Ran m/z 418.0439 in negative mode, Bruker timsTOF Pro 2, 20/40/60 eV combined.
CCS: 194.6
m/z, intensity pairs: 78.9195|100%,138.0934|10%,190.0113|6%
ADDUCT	[M+HCOO]-
FORMULA	C14H20BrN3O2S
SMILES	C(NC(=O)NC1CC(=O)N(C(C)(C)C)C1)c1ccsc1Br
